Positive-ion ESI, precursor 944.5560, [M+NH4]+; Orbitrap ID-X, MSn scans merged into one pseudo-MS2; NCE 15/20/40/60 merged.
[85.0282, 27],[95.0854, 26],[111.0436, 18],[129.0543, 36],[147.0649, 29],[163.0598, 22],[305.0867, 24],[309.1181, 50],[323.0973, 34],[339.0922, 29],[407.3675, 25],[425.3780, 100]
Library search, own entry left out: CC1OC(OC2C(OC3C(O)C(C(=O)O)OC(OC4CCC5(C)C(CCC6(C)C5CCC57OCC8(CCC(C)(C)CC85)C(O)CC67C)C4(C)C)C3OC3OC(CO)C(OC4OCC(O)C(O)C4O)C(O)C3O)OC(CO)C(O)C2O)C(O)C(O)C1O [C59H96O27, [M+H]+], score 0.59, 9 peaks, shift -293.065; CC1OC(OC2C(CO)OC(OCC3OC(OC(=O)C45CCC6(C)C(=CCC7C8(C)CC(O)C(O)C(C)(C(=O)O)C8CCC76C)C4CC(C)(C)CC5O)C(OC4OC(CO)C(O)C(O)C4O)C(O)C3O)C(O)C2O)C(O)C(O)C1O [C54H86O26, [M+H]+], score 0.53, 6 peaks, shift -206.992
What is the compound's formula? C48H78O17
What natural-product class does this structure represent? Terpenoids > Triterpenoids > Oleanane triterpenoids
Inferred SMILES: C1(OC2CCC3(C)C(CCC4(C)C3CC=C3C5CC(C)(C)CC(O)C5(C)CCC34C)C2(C)C)OC(C(=O)O)C(O)C(O)C1OC1OC(CO)C(O)C(O)C1OC1OC(C)C(O)C(O)C1O
Typical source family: Fabaceae
